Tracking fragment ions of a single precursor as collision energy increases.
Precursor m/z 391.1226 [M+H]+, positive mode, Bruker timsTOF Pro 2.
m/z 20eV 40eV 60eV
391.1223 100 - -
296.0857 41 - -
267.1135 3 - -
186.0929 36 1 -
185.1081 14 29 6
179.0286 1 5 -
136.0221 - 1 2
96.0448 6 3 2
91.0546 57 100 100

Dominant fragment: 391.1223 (C21H19N4O2S+) at low energy, 91.0546 (C7H7+) at high energy.
fragments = 296.0857 C16H14N3OS+; 185.1081 C12H13N2+; 91.0546 C7H7+
formula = C21H18N4O2S
smiles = O=C(CCc1nc(-c2ccsc2)no1)N(Cc1ccccc1)c1ccncc1
